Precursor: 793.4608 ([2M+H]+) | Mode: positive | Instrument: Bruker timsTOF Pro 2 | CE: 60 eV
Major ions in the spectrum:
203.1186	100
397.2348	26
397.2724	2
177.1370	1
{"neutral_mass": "396.2274", "formula": "C21H28N6O2", "rdbe": "11", "groups": "amide; pyridine; piperidine; pyrazole", "smiles": "N1(C(=O)c2ccc(N3CCCCCC3)nc2)CCCC(c2cc(C(N)=O)n[nH]2)C1"}
